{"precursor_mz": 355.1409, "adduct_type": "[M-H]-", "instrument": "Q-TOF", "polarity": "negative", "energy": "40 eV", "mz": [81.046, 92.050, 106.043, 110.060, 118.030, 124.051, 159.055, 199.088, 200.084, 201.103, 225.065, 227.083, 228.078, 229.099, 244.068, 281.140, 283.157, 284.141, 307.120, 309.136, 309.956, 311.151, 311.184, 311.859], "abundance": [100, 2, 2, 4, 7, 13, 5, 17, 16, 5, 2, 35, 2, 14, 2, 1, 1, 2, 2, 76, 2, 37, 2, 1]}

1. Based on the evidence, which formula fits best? C18H20N4O4
2. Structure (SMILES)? n1(C)cncc1C(=O)Nc1cccc(C(=O)N2CCCCC2C(=O)O)c1
